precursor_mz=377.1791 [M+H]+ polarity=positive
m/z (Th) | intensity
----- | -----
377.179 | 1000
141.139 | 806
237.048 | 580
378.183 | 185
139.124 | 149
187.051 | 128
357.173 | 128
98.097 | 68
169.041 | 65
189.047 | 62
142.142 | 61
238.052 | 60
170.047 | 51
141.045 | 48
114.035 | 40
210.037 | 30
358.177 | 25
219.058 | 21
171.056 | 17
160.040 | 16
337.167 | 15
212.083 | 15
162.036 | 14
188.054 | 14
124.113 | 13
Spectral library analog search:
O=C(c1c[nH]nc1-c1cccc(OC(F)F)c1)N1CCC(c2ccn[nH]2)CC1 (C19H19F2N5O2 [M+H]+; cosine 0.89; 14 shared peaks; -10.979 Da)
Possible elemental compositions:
C19H22F2N4O2 (+2.0 ppm), C11H29FN6O3S2 (-2.2 ppm), C14H23ClF2N8 (+4.2 ppm), C18H26F2O6 (+5.5 ppm), C12H27F2N4O5P (+8.3 ppm); 89 CHNOPSFCl formulas within 10 ppm
What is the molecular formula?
C19H22F2N4O2
Write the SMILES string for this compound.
c1cc(OC(F)F)cc(-c2n[nH]cc2C(=O)N2CCN3CCCCC3C2)c1
MS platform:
Bruker timsTOF Pro 2
Collision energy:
stepped 20/40/60 eV
Collision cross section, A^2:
179.8
